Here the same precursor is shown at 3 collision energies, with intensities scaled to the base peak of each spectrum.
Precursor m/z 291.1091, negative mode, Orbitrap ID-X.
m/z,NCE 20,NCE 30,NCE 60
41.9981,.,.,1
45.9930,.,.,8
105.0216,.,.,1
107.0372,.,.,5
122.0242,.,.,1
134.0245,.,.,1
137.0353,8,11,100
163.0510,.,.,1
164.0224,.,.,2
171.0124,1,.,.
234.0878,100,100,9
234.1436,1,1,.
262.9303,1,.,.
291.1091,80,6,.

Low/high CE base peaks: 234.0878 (C11H12N3O3-) / 137.0353 (C6H5N2O2-).
Ion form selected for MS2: [M-H]-. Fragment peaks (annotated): 234.0878 C11H12N3O3-; 137.0353 C6H5N2O2-. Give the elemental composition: C13H16N4O4. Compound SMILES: NCC(=O)N1CCCC1C(=O)Nc1ccc([N+](=O)[O-])cc1.
